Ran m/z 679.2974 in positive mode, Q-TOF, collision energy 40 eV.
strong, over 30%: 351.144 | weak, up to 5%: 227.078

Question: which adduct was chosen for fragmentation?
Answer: [2M+Na]+
Question: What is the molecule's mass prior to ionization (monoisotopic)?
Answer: 328.1535
Question: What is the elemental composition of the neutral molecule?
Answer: C17H20N4O3
